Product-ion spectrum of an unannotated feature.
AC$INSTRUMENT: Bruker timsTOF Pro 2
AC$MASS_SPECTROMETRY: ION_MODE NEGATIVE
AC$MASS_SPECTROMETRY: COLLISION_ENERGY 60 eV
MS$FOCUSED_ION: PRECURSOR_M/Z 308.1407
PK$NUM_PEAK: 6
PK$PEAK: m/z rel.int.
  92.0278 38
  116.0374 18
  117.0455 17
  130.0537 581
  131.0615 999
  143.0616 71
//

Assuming [M-H]-, subtracting the adduct gives 308.1407 + 1.0073 = 309.1480 Da for the neutral.
Q: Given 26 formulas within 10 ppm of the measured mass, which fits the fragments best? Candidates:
C18H19N3O2 +0.8 ppm, 100%
C11H19N9S -1.4 ppm, 100%
C15H20FN3O3 -2.9 ppm, 100%
C13H20ClN7 +3.6 ppm, 100%
Peak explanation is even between C18H19N3O2 and C11H19N9S. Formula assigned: C18H19N3O2 (+0.8 ppm, RDBE 11).
Explained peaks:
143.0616 C9H7N2-, loss of C9H11NO2
131.0615 C8H7N2-, loss of C10H11NO2
130.0537 C8H6N2-, loss of C10H12NO2
For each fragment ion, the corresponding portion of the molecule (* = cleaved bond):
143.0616 *CCc1nc2ccccc2[nH]1
131.0615 *Cc1nc2ccccc2[nH]1
130.0537 *Cc1nc2ccccc2[nH]1
Identified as N-[2-(1H-1,3-benzodiazol-2-yl)ethyl]-4-ethoxybenzamide (C18H19N3O2); SMILES: CCOc1ccc(C(=O)NCCc2nc3ccccc3[nH]2)cc1
